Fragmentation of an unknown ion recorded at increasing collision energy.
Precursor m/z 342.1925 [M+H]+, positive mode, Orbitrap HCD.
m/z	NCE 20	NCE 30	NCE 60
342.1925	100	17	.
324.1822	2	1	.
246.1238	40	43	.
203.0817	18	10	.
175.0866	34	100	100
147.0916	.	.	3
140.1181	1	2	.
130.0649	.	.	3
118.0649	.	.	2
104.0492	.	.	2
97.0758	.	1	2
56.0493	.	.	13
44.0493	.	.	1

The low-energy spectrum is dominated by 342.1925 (C18H24N5O2+), the high-energy spectrum by 175.0866 (C10H11N2O+).
1. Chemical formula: C18H23N5O2
2. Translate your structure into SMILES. Cc1cc(C)n(CCNC(=O)CN2CCN(c3ccccc3)C2=O)n1
